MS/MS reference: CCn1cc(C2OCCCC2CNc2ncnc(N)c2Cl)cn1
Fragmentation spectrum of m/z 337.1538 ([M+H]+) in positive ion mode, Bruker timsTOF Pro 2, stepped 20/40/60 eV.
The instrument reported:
strong (>30%): 157.0279 [C5H6ClN4+] 181.1338 [C10H17N2O+] 193.1339 [C11H17N2O+]
medium (5-30%): 81.0454 [C4H5N2+] 94.0658 [C6H8N+] 107.0627 109.0767 [C6H9N2+] 121.0768 [C7H9N2+] 135.0921 [C8H11N2+] 149.1077 [C9H13N2+] 175.1233 [C11H15N2+] 337.1543 [C15H22ClN6O+]
weak (<5%): 80.0500 [C5H6N+] 100.9907 108.0811 119.0610 [C7H7N2+] 132.0787 147.0923 [C9H11N2+] 163.1234 [C10H15N2+]
